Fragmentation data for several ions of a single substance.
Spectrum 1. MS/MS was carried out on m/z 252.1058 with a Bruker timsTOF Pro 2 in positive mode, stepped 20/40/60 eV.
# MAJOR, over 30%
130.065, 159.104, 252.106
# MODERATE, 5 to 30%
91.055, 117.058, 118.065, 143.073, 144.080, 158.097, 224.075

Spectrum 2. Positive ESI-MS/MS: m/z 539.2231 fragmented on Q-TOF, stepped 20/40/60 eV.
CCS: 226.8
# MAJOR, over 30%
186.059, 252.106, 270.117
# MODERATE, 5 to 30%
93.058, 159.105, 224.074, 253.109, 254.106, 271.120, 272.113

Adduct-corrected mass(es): 269.1091 from 252.1058 as [M+H-H2O]+; 269.1079 from 539.2231 as [2M+H]+.
FORMULA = C13H19NO3S
FRAGMENTS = from the [M+H-H2O]+ precursor, 224.075 C11H14NO2S+; 159.104 C11H13N+; 158.097 C11H12N+; 130.065 C9H8N+; 117.058 C8H7N+
SMILES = c1cc(S(=O)(=O)CC)ccc1NC1CCCC1O
NAME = 2-{[4-(ethanesulfonyl)phenyl]amino}cyclopentan-1-ol
